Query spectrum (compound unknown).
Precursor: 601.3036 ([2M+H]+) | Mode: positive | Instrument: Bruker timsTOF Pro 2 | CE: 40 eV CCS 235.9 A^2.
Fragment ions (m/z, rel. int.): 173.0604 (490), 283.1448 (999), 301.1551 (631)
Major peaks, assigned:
301.1551 C17H21N2O3+, 283.1448 C17H19N2O2+, 173.0604 C11H9O2+
Based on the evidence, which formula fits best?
C17H20N2O3
RDB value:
9
Enter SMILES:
c1(C(=O)NCC2CCCC(=O)N2)coc2cc(C)c(C)cc12
Compound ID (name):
5,6-dimethyl-N-{[(2R)-6-oxopiperidin-2-yl]methyl}-1-benzofuran-3-carboxamide
